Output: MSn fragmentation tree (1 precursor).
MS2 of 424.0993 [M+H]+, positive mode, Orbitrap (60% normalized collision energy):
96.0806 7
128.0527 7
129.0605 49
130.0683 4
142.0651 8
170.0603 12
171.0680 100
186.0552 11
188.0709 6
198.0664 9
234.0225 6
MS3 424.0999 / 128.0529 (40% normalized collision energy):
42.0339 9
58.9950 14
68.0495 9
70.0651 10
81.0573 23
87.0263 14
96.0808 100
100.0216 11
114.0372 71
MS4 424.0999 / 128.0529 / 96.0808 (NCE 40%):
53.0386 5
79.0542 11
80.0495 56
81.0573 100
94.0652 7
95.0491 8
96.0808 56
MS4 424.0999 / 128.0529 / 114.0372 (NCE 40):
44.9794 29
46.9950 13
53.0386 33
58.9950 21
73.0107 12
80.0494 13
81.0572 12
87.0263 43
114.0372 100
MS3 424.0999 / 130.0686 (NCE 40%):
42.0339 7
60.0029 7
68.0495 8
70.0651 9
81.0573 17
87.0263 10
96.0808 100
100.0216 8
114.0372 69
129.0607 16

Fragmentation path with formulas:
C18H22N3O5S2+, minus C12H12N2O5S gives C6H10NS+, minus S gives C6H10N+
C18H22N3O5S2+, minus C12H12N2O5S gives C6H10NS+, minus CH2 gives C5H8NS+
C18H22N3O5S2+, minus C12H10N2O5S gives C6H12NS+
formula	C18H21N3O5S2
smiles	CC1(C)SCCN(S(=O)(=O)c2ccc(Oc3ccncc3)cc2)C1C(=O)NO
name	Prinomastat
